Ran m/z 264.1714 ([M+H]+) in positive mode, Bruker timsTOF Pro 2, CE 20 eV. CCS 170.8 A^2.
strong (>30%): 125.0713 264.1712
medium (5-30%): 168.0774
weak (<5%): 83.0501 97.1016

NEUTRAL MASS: 263.1634
CANDIDATE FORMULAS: C14H21N3O2 (+2.8 ppm), C13H26ClNO2 (-4.1 ppm), C9H22ClN7 (+6.1 ppm), C7H18FN9O (+8.7 ppm), C11H25N3O2S (-10.0 ppm); 8 CHNOPSFCl formulas within 10 ppm
FORMULA: C14H21N3O2
FRAGMENTS: 168.0774 C7H10N3O2+, 125.0713 C6H9N2O+, 97.1016 C7H13+
SMILES: CC1(CNC(=O)c2nnc(C3(C)CC3)o2)CCCC1
